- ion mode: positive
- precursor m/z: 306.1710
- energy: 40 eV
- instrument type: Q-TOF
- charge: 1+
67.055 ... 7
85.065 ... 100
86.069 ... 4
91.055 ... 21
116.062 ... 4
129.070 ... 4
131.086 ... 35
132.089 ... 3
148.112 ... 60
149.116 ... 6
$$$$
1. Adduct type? [M+H]+
2. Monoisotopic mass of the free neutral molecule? 305.1627
3. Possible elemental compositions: C10H23N7O2S (+1.1 ppm), C17H23NO4 (+3.3 ppm), C12H24ClN5O2 (+6.1 ppm); 18 CHNOPSFCl formulas within 10 ppm
4. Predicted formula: C17H23NO4
5. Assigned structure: CCC(CNC(=O)C1CCCCO1)(C(=O)O)c1ccccc1
